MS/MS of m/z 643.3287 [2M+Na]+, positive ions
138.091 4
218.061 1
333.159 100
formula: C16H23FN2O3
smiles: COc1cccc(F)c1C(C)NC(=O)N1CCC(OC)CC1
instrument: Bruker timsTOF Pro 2
collision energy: 60 eV
ccs: 251.5
